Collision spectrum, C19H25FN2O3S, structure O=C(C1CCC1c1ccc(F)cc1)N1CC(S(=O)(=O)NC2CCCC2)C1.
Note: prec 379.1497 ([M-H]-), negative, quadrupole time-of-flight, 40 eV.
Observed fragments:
peak_list = {148.0438: (100, "C5H10NO2S-"), 193.1349: 78, 315.1889: 63, 192.0839: (39, "C11H11FNO-"), 64.9710: (19, "HO2S-"), 110.0979: (17, "C7H12N-"), 203.0855: (16, "C8H15N2O2S-"), 108.0455: (14, "C6H6NO-"), 287.1563: 10, 124.0633: 10, 232.1137: 9, 110.0611: (8, "C6H8NO-"), 211.9837: 7, 96.0462: 6, 63.9623: (6, "O2S-"), 247.1251: 5, 109.0534: (5, "C6H7NO-"), 138.0931: 4, 130.0329: (4, "C5H8NOS-"), 147.0599: (4, "C5H11N2OS-")}
